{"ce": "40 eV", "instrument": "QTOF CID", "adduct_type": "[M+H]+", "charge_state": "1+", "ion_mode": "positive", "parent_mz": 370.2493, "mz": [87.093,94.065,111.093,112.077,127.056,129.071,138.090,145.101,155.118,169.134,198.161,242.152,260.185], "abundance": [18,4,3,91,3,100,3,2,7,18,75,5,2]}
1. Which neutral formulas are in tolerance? C22H31N3O2 (+1.1 ppm), C15H36N3O5P (+7.5 ppm), C19H35N3O2S (-8.1 ppm); 32 CHNOPSFCl formulas within 10 ppm
2. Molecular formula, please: C22H31N3O2
3. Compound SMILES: O=C1CCC(N2CCN(C(=O)CC3CCc4ccccc4C3)CC2)CCN1
